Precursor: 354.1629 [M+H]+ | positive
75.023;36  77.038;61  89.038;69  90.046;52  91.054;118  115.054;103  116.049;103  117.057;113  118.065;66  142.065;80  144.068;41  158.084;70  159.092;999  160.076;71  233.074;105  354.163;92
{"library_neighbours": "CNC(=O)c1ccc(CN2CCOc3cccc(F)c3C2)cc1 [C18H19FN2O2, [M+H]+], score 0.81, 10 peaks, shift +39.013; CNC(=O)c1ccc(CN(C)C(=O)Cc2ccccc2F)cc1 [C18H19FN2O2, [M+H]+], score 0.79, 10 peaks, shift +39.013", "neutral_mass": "353.1562", "formula": "C20H23N3OS", "smiles": "CCc1ccccc1NC(=O)CSC1=NC(C)(C)Nc2ccccc21", "instrument": "Orbitrap ID-X, MSn scans merged into one pseudo-MS2", "collision_energy": "merged NCE 20/30/40/60"}
